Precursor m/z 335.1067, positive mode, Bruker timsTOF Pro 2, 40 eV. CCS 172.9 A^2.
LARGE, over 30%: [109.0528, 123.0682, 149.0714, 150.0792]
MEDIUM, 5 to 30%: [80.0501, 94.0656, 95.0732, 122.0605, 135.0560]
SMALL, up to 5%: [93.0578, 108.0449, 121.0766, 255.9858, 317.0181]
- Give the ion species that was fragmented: [M+H]+
- Precursor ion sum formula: C16H19N2O4S+
- What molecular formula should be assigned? C16H18N2O4S
- Write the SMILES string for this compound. COc1ccc(C)cc1S(=O)(=O)N1CCOc2nc(C)ccc21
